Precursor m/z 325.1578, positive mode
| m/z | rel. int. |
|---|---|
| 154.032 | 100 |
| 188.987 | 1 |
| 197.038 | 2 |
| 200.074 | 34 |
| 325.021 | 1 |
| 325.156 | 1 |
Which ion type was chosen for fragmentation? [M+H]+. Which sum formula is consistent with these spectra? C16H24N2O3S. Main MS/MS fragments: 200.074 C9H14NO2S+, 154.032 C7H8NOS+. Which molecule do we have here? ethyl 2-{[(cyclohexylamino)carbonyl]amino}-4,5-dimethyl-3-thiophenecarboxylate. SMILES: CCOC(=O)c1c(NC(=O)NC2CCCCC2)sc(C)c1C. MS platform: Orbitrap ID-X. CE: 15% (normalized).
